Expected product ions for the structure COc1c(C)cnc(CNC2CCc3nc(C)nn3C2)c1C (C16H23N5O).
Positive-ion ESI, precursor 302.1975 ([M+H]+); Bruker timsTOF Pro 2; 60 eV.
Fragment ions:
Peak: 77.039, Intensity: 100 / Peak: 79.054, Intensity: 6 / Peak: 91.055, Intensity: 54 / Peak: 93.070, Intensity: 75 / Peak: 94.042, Intensity: 9 / Peak: 106.066, Intensity: 8 / Peak: 110.072, Intensity: 9 / Peak: 118.065, Intensity: 5 / Peak: 120.081, Intensity: 69 / Peak: 122.096, Intensity: 5 / Peak: 123.068, Intensity: 5 / Peak: 135.068, Intensity: 6 / Peak: 148.077, Intensity: 8 / Peak: 149.073, Intensity: 7 / Peak: 150.092, Intensity: 26
CCS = 166.8
